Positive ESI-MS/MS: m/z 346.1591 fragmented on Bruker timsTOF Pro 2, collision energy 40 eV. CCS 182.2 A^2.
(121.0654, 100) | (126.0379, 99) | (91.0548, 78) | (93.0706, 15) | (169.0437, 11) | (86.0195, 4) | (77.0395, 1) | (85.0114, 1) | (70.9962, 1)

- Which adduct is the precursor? [M+H]+
- What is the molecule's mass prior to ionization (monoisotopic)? 345.1511
- Neutral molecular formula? C18H23N3O2S
- For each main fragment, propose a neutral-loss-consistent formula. 169.0437 C7H9N2OS+; 126.0379 C6H8NS+; 121.0654 C8H9O+; 93.0706 C7H9+; 91.0548 C7H7+
- Double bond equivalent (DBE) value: 9
- What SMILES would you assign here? COc1ccccc1CN(C(=O)NCc1nc(C)c(C)s1)C1CC1
